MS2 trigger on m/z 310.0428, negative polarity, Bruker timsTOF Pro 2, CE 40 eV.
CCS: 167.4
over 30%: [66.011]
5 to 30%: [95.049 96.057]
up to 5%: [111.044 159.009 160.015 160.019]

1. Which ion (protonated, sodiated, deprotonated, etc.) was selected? [M-H]-
2. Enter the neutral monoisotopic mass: 311.0495
3. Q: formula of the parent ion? C13H13ClN3O2S-
4. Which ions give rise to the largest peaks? 96.057 C4H6N3-
5. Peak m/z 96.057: C4H6N3-
6. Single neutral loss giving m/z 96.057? C9H7ClO2S
7. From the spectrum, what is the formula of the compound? C13H14ClN3O2S
8. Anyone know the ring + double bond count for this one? 8
9. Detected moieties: benzene ring; aryl chloride
10. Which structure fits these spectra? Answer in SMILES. CCc1nnc(S(=O)(=O)C2CCc3c(Cl)cccc32)[nH]1
